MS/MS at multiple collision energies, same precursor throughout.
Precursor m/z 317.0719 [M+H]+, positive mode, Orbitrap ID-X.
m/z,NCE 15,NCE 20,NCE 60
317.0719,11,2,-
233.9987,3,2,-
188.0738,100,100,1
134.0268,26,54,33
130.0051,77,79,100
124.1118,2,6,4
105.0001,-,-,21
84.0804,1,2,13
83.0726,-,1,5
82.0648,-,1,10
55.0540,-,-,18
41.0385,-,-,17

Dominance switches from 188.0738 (C8H14NO2S+) to 130.0051 (C5H5ClNO+) across the collision energy range.
Question: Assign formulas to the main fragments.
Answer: 188.0738 C8H14NO2S+, 134.0268 C4H8NO2S+, 130.0051 C5H5ClNO+, 105.0001 C3H5O2S+, 84.0804 C5H10N+, 55.0540 C4H7+, 41.0385 C3H5+
Question: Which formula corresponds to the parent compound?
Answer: C13H17ClN2O3S
Question: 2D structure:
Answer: O=S(=O)(C1CC1)N1CCC(Oc2ccncc2Cl)CC1
